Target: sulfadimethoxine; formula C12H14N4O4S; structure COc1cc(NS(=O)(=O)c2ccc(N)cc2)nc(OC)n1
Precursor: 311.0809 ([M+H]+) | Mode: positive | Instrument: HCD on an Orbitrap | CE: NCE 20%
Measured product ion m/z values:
mz_array: [79.0212, 92.0496, 108.0444, 155.0691, 156.0115, 156.0769, 218.0235, 245.1037, 311.0811]
intensity_array: [4, 5, 8, 3, 65, 56, 12, 16, 100]
